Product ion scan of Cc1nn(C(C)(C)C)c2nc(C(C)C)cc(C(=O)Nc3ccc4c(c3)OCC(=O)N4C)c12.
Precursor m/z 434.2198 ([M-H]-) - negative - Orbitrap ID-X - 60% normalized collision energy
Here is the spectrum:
41.998; 5 = CNO- / 147.057; 9 = C8H7N2O- / 161.036; 33 = C8H5N2O2- / 173.096; 100 / 174.104; 14 = C10H12N3- / 175.052; 5 = C9H7N2O2- / 205.086; 16 / 230.167; 17 = C14H20N3-
